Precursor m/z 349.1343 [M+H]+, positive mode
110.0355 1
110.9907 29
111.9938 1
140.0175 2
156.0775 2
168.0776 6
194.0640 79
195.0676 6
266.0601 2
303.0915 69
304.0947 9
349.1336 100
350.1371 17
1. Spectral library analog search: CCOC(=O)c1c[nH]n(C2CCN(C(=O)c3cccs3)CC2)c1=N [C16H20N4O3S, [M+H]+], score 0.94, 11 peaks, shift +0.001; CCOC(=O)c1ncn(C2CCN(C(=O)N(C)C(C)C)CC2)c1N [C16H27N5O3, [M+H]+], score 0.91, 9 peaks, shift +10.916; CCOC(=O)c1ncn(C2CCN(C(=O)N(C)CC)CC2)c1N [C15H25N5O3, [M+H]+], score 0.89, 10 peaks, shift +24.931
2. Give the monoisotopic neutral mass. 348.1256
3. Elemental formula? C16H20N4O3S
4. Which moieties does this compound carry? ester; amide; piperidine; thiophene; pyrazole
5. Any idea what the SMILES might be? CCOC(=O)c1c[nH]n(C2CCN(C(=O)c3ccsc3)CC2)c1=N
6. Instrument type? Bruker timsTOF Pro 2
7. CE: 20 eV
8. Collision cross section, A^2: 181.9
